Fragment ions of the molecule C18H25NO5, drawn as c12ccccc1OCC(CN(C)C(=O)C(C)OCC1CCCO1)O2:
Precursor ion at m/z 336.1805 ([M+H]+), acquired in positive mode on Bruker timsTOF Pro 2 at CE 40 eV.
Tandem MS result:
mass_to_charge = [67.054, 70.065, 72.081, 85.065, 98.097, 101.060, 107.049, 121.029, 121.065, 147.045, 149.061, 178.087, 180.103, 206.118, 234.113, 252.124]
int = [23, 4, 6, 100, 4, 2, 2, 8, 4, 25, 8, 8, 72, 17, 4, 3]
ion = ["C5H7+", "C4H8N+", "C4H10N+", "C5H9O+", "C6H12N+", "C5H9O2+", "C7H7O+", "C7H5O2+", "C8H9O+", "C9H7O2+", "C9H9O2+", "C10H12NO2+", "C10H14NO2+", "C12H16NO2+", "C13H16NO3+", "C13H18NO4+"]
